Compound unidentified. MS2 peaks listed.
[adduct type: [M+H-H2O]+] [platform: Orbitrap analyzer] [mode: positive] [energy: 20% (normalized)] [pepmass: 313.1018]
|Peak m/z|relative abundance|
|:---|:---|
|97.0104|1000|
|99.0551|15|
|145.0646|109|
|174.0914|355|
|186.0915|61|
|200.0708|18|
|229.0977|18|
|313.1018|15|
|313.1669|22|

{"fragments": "186.0915 C12H12NO+; 174.0914 C11H12NO+; 145.0646 C10H9O+; 97.0104 C5H5S+", "formula": "C17H18N2O3S", "smiles": "CC(O)(CNC(=O)NCc1cccs1)c1cc2ccccc2o1"}
